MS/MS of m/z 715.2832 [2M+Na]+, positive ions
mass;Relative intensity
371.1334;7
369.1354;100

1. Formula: C17H22N4O2S
2. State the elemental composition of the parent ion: C34H44N8NaO4S2+
3. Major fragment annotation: 369.1354 C17H22N4NaO2S+
4. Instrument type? Bruker timsTOF Pro 2
5. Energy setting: 20 eV
6. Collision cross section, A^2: 256.6
